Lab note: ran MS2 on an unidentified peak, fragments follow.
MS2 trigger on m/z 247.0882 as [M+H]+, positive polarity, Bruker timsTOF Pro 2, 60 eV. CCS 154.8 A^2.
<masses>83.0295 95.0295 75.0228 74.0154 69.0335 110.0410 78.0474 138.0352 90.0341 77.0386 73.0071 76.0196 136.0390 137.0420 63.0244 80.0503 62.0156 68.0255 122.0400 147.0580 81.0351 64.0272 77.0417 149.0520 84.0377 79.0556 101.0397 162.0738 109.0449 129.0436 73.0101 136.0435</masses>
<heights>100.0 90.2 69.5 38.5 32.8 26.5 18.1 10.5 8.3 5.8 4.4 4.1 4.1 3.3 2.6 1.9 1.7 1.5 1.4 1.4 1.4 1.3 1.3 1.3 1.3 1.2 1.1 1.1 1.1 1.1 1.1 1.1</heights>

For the [M+H]+ case the neutral comes to 247.0882 - 1.0073 = 246.0809 Da.
Formula: C13H11FN2O2, +1.9 ppm, RDBE 9 (one of 20 candidates at 10 ppm).
Assign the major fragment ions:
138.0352 C7H5FNO+, loss of C6H7NO
110.0410 C6H5FN+, loss of C7H7NO2
95.0295 C6H4F+, loss of C7H8N2O2
90.0341 C6H4N+, loss of C7H8FNO2
77.0386 C6H5+, loss of C7H7FN2O2; phenyl
75.0228 C6H3+, loss of C7H9FN2O2
74.0154 C6H2+, loss of C7H10FN2O2
Explained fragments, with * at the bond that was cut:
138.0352 *C(=O)Nc1cccc(F)c1
110.0410 *Nc1cccc(F)c1
95.0295 *c1cccc(F)c1
90.0341 *Nc1cccc(*)c1
The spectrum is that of 5-cyclopropyl-N-(3-fluorophenyl)-1,2-oxazole-3-carboxamide, C13H11FN2O2, SMILES O=C(Nc1cccc(F)c1)c1cc(C2CC2)on1.
